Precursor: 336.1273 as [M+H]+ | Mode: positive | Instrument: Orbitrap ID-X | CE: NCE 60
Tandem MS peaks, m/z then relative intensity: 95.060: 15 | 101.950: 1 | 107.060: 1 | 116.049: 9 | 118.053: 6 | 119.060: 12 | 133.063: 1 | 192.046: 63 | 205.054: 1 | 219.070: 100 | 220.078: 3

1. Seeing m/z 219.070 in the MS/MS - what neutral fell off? C8H7N
2. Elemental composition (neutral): C18H17N5S
3. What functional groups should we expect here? aniline nitrogen, nitrile, thioether, benzene ring
4. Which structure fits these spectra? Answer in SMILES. CCn1c(SCc2ccccc2C#N)nnc1-c1ccc(N)cc1
